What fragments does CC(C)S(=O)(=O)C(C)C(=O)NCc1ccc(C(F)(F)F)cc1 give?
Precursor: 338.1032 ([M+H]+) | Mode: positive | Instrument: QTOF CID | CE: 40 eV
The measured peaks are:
77.0062[0.05]
106.0655[0.16]
109.0453[0.08]
159.0421[1.00]
167.0670[0.07]
174.0535[0.07]
175.0605[0.10]
187.0732[0.03]
230.0803[0.04]
231.0865[0.09]
CCS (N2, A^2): 176.2
